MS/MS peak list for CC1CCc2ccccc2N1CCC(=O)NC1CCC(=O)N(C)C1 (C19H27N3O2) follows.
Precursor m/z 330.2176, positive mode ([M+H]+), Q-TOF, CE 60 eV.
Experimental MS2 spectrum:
118.066 [1.00] (C8H8N+), 160.113 [0.63] (C11H14N+), 130.065 [0.56] (C9H8N+), 91.054 [0.37] (C7H7+), 132.080 [0.33] (C9H10N+), 145.089 [0.29] (C10H11N+), 117.058 [0.14] (C8H7N+), 144.081 [0.13] (C10H10N+), 106.065 [0.07] (C7H8N+), 105.070 [0.03] (C8H9+), 93.068 [0.02] (C7H9+)
